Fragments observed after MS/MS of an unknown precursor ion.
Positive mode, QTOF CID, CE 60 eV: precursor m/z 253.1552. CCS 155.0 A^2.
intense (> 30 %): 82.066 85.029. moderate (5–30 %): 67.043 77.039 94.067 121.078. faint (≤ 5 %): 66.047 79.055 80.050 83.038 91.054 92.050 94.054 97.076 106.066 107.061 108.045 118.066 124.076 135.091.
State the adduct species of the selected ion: [M+H]+. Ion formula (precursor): C13H21N2O3+. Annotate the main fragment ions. 121.078 C7H9N2+; 94.067 C6H8N+; 85.029 C4H5O2+; 82.066 C5H8N+; 67.043 C4H5N+. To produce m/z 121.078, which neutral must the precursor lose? C6H12O3. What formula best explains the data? C13H20N2O3. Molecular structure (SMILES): CCOC1CC1C(=O)NCCc1c(C)noc1C.
